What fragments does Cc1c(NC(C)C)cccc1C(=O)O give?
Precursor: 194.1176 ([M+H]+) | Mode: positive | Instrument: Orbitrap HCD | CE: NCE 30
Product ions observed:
# Big peaks
108.0804 [C7H10N+]	152.0703 [C8H10NO2+]	194.1172 [C11H16NO2+]
# Mid-size peaks
41.0384 [C3H5+]	43.0540 [C3H7+]	93.0570 [C6H7N+]	134.0597 [C8H8NO+]	179.0938 [C10H13NO2+]
# Small peaks
176.0703
